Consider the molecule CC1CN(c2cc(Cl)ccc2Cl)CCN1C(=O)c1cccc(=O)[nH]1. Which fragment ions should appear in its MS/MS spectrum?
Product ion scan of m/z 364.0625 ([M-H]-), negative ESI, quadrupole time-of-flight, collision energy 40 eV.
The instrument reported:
intense (30-100%):
94.029 [C5H4NO-]; 163.051 [C8H7N2O2-]
moderate (5-30%):
148.027; 173.072 [C10H9N2O-]; 177.068
faint (0-5%):
108.044 [C6H6NO-]; 117.034; 159.973 [C6H4Cl2N-]
Collision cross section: 192.1
